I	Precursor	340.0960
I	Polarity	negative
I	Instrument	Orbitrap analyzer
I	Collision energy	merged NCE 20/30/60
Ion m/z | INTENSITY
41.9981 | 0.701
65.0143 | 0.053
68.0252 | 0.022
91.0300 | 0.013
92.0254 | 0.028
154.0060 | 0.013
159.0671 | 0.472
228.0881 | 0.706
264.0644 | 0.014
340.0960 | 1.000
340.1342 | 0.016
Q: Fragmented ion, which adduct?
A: [M-H]-
Q: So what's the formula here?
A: C17H16ClN5O
Q: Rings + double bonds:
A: 12
Q: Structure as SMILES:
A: O=C(NCCNc1cc(-n2cccc2)ncn1)c1ccccc1Cl
